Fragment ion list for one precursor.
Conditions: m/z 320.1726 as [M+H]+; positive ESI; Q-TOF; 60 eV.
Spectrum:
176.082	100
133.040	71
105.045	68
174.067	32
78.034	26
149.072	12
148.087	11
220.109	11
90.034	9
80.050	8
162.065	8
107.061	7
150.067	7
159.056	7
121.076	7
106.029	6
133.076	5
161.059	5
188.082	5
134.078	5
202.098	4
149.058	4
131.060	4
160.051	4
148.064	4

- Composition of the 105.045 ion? C6H5N2+
- Precursor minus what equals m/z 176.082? C6H12N2O2
- Candidate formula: C15H21N5O3
- From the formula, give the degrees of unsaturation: 8
- Predicted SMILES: Cc1nc(N2CCOCC2)ccc1NC(=O)NC1(C(N)=O)CC1
- Name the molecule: 1-({[2-methyl-6-(morpholin-4-yl)pyridin-3-yl]carbamoyl}amino)cyclopropane-1-carboxamide
